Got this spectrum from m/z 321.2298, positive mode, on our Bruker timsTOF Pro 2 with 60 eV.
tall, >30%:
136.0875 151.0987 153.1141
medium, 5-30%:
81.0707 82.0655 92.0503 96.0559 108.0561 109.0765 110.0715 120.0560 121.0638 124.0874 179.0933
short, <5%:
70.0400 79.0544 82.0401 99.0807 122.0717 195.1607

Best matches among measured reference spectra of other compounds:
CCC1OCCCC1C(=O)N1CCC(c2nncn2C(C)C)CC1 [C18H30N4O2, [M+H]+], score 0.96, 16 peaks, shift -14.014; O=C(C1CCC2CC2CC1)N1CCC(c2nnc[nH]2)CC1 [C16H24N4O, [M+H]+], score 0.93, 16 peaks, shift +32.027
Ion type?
[M+H]+
Possible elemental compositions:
C10H28N10S (+1.9 ppm), C17H28N4O2 (+4.1 ppm), C16H32O6 (+8.2 ppm), C10H25FN10O (+8.9 ppm); 12 CHNOPSFCl formulas within 10 ppm
Elemental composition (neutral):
C17H28N4O2
Which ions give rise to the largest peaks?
153.1141 C7H13N4+, 151.0987 C7H11N4+, 136.0875 C7H10N3+
Please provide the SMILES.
CC1OCCCC1C(=O)N1CCC(c2nncn2C(C)C)CC1
